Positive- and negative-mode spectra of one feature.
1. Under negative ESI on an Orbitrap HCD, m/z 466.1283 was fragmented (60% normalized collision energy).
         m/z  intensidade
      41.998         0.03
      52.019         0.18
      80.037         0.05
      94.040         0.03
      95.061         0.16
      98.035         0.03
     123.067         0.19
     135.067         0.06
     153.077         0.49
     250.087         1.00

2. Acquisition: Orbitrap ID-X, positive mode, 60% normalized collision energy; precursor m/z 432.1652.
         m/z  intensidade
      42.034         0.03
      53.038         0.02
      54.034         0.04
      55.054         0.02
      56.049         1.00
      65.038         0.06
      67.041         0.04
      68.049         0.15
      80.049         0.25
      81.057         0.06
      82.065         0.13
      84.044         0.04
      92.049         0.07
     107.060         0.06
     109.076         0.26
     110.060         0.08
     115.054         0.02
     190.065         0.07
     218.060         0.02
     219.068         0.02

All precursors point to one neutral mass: 431.1589 from 466.1283 as [M+Cl]-; 431.1579 from 432.1652 as [M+H]+.
formula	C23H21N5O4
fragments	from the [M+H]+ precursor, 190.065 C14H8N+, 107.060 C6H7N2+, 92.049 C6H6N+, 68.049 C4H6N+, 56.049 C3H6N+
smiles	COC(=O)c1cccc(C#Cc2cccc(NC(=O)N3CCn4nnc(CO)c4C3)c2)c1
